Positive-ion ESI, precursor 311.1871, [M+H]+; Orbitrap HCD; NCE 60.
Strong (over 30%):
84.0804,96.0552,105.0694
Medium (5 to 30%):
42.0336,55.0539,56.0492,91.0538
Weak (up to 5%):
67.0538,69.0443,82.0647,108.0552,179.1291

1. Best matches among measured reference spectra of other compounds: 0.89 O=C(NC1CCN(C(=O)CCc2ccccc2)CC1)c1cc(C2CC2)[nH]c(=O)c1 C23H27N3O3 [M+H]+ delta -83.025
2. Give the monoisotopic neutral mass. 310.1794
3. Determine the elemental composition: C18H22N4O
4. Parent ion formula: C18H23N4O+
5. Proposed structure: O=C(CCc1ccccc1)N1CCC(Nc2ccncn2)CC1
